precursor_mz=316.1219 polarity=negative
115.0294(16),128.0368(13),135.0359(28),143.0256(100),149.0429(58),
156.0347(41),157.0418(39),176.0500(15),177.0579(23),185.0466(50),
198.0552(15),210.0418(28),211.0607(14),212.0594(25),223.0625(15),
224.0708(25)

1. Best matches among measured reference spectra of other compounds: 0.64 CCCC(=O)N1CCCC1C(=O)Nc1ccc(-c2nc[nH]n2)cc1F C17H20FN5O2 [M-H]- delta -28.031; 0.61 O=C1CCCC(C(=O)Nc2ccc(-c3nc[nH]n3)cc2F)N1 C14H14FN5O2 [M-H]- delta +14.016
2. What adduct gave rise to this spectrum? [M-H]-
3. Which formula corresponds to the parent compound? C15H16FN5O2
4. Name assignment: N-[2-fluoro-4-(1H-1,2,4-triazol-3-yl)phenyl]-7-oxoazepane-2-carboxamide
5. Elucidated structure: O=C1CCCCC(C(=O)Nc2ccc(-c3nc[nH]n3)cc2F)N1
6. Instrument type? Bruker timsTOF Pro 2
7. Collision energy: 60 eV
8. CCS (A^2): 177.4
